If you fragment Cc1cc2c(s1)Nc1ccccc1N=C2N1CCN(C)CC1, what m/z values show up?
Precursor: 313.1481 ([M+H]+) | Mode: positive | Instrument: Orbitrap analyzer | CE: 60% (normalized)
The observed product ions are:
198.0249 1.000, 256.0907 0.953, 84.0808 0.716, 213.0486 0.649, 169.0764 0.476, 180.0685 0.404, 42.0339 0.368, 212.0408 0.228, 186.0375 0.218, 222.1031 0.189, 58.0652 0.169, 282.1066 0.152, 195.0793 0.118, 227.0642 0.108, 223.1110 0.093, 179.0607 0.092
